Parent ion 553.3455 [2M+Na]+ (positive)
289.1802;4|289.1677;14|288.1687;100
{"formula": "C14H23N3O2", "fragments": "288.1687 C14H23N3NaO2+", "instrument": "Bruker timsTOF Pro 2", "collision_energy": "20 eV", "ccs": "243.5"}
